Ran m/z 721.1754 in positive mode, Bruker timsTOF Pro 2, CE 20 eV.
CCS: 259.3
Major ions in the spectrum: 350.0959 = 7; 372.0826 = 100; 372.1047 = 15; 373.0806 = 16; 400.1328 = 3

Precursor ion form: [2M+Na]+. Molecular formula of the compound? C16H19N3O2S2.
